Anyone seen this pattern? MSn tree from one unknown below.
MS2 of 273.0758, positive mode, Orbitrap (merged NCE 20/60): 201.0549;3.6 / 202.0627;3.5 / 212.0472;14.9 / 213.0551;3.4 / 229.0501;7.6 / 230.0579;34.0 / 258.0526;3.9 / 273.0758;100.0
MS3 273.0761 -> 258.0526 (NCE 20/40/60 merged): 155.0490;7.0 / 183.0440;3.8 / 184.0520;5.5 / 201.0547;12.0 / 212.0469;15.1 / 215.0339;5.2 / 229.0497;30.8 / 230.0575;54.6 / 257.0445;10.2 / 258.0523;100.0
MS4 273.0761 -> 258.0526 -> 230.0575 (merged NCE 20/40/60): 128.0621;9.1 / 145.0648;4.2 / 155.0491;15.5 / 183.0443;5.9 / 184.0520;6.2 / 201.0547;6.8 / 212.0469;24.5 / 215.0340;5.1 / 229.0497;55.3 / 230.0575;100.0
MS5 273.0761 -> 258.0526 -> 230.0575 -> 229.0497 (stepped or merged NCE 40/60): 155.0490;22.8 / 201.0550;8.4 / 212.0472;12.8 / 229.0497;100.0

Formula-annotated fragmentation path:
C15H13O5+ -(CH3)-> C14H10O5+ -(CO)-> C13H10O4+ -(H)-> C13H9O4+
What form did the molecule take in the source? [M+H]+. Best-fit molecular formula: C15H12O5. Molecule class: Organoheterocyclic compounds > Benzopyrans > 1-benzopyrans. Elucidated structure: COc1cc(O)c2c(=O)c3c(C)cc(O)cc3oc2c1. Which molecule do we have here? Griseoxanthone C.
